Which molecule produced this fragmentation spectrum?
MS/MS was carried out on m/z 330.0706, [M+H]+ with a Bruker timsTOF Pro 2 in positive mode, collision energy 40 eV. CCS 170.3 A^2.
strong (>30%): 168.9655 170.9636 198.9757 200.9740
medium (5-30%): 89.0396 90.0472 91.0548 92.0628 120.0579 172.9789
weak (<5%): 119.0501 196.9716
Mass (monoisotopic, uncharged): 329.0627. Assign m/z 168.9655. C7H6Br+. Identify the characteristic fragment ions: 91.0548 = benzyl/tropylium. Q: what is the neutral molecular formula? C14H20BrNO3. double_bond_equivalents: 5. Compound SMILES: COc1ccc(Br)cc1CNCC1(O)CCOCC1.
